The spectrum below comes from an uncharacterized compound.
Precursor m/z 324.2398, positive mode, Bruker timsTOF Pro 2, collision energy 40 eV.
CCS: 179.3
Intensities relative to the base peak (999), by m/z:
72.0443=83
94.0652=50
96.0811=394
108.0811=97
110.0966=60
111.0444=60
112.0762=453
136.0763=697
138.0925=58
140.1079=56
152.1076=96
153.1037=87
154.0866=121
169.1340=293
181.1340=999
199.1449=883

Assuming [M+H]+, what neutral mass results? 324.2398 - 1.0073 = 323.2325 Da.
Only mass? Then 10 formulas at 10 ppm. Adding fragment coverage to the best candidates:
C16H29N5O2 +1.2 ppm, 100%
C11H30ClN9 +3.9 ppm, 21%
C14H28F3N5 +8.8 ppm, 29%
C11H27F2N9 -10.0 ppm, 51%
m/z 199.1449 is explained by C16H29N5O2 as C10H19N2O2+; no subformula of C11H27F2N9 matches it.
C16H29N5O2 explains the most fragment signal, so it is taken as the formula (+1.2 ppm, 5 rings plus double bonds).
Top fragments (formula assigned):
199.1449 C10H19N2O2+, loss of C6H11N3
181.1340 C10H17N2O+, loss of C6H13N3O
136.0763 C8H10NO+, loss of C8H20N4O
112.0762 C6H10NO+, loss of C10H20N4O
96.0811 C6H10N+, loss of C10H20N4O2
Cleavage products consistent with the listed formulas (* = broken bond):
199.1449 *CN1CCCC(O)(CC(=O)N(C)C)C1
181.1340 *CN1CCCC(*)(CC(=O)N(C)C)C1
The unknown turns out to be 2-{3-hydroxy-1-[(5-methyl-4-propyl-4H-1,2,4-triazol-3-yl)methyl]piperidin-3-yl}-N,N-dimethylacetamide; its formula is C16H29N5O2 and its SMILES is CCCn1c(C)nnc1CN1CCCC(O)(CC(=O)N(C)C)C1.
